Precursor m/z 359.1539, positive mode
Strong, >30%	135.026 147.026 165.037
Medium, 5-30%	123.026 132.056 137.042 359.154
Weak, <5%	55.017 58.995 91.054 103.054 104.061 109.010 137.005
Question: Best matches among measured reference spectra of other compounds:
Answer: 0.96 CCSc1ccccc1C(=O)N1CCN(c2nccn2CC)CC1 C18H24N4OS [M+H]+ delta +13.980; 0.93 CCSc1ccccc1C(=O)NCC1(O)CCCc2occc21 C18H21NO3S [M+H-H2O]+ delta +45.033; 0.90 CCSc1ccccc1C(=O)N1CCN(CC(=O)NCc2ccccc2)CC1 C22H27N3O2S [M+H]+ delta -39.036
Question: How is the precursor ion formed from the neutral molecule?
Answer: [M+H]+
Question: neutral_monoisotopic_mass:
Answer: 358.1463
Question: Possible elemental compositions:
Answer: C12H21F3N4O5 (+0.6 ppm), C18H22N4O2S (+0.8 ppm), C15H29ClFO4P (-2.7 ppm); 35 CHNOPSFCl formulas within 5 ppm
Question: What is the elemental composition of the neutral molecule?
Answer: C18H22N4O2S
Question: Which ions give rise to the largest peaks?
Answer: 165.037 C9H9OS+, 147.026 C9H7S+, 137.042 C8H9S+, 135.026 C8H7S+, 123.026 C7H7S+
Question: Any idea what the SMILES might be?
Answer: CCSc1ccccc1C(=O)N1CCC(n2cc(NC(C)=O)cn2)C1
Question: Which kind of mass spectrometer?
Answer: Orbitrap ID-X
Question: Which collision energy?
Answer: stepped or merged NCE 20/30/60
